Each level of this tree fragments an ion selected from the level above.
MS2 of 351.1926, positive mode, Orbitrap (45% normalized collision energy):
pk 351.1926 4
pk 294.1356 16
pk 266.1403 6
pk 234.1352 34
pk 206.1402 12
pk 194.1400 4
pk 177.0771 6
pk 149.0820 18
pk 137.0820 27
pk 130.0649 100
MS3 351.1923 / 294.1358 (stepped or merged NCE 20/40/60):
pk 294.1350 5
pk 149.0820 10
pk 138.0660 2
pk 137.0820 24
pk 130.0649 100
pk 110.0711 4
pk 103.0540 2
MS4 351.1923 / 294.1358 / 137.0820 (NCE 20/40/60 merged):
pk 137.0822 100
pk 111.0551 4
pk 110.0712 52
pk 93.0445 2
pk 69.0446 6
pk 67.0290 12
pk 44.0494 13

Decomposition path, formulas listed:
C19H23N6O+, minus C3H7N gives C16H16N5O+, minus C10H7NO gives C6H9N4+
Q: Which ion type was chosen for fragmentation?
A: [M+H]+
Q: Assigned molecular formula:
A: C19H22N6O
Q: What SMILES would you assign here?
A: CN1CCN(c2cc(NC(=O)Cn3ccc4ccccc43)ncn2)CC1
